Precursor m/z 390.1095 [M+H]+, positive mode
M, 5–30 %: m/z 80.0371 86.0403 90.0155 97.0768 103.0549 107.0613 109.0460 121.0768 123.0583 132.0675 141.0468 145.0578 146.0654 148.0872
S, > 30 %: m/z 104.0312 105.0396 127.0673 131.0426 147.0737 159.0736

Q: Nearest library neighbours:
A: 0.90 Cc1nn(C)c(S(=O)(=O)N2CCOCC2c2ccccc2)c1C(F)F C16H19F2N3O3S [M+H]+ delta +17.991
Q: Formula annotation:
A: C16H18F3N3O3S
Q: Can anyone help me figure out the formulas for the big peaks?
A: 147.0737 C6H9F2N2+, 97.0768 C5H9N2+
Q: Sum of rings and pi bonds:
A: 8
Q: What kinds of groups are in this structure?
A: sulfonamide, benzene ring, morpholine, pyrazole, aryl fluoride
Q: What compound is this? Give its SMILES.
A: Cc1nn(C)c(S(=O)(=O)N2CCOCC2c2cccc(F)c2)c1C(F)F
Q: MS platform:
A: Bruker timsTOF Pro 2
Q: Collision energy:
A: 60 eV
Q: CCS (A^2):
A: 173.0
